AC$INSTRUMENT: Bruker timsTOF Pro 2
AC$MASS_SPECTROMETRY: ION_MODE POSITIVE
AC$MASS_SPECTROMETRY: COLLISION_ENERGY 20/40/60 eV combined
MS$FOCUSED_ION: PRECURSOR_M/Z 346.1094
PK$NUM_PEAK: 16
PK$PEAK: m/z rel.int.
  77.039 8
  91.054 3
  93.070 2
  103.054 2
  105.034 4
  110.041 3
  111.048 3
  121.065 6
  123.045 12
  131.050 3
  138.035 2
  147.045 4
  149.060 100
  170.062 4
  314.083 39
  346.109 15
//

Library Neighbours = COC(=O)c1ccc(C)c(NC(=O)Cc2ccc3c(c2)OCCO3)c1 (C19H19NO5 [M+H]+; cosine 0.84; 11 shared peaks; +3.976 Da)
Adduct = [M+H]+
Candidate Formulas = C11H16FN7O3S (+0.5 ppm), C18H16FNO5 (+2.5 ppm), C12H17FN5O4P (+5.5 ppm), C11H16F5N5S (-7.3 ppm), C7H17F5N5O3P (+9.3 ppm); 76 CHNOPSFCl formulas within 10 ppm
Formula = C18H16FNO5
Neutral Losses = CH4O (methanol) to 314.083
Smiles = COC(=O)c1cc(NC(=O)Cc2ccc3c(c2)OCCO3)ccc1F
